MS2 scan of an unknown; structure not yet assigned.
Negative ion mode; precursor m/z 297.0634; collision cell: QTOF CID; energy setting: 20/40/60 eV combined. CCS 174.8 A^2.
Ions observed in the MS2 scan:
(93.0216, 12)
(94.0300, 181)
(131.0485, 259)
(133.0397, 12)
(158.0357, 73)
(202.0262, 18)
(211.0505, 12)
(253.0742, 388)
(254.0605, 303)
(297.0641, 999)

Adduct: [M-H]-
Formula: C14H10N4O4
Smiles: c1nc(O)ccc1C(=O)Nc1ccc(-c2noc(=O)[nH]2)cc1
